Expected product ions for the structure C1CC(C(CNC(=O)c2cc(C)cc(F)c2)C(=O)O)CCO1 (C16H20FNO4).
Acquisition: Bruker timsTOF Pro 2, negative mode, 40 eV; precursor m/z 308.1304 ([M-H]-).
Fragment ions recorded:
109.0456 -> 11 <C7H6F->
143.0719 -> 6 <C7H11O3->
152.0521 -> 100 <C8H7FNO->
CCS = 176.7
